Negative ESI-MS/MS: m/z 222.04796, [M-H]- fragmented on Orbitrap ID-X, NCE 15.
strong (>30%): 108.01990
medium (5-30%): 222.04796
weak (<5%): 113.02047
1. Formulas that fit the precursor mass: C10H7F2N3O (-2.2 ppm), C13H6FN3 (+3.0 ppm), C5H13N5OS2 (-4.1 ppm); 5 CHNOPSFCl formulas within 5 ppm
2. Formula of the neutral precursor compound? C10H7F2N3O
3. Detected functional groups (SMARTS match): amide; benzene ring; pyrazole; aryl fluoride
4. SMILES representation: O=C(Nc1ccn[nH]1)c1c(F)cccc1F
5. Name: CRAC intermediate 1
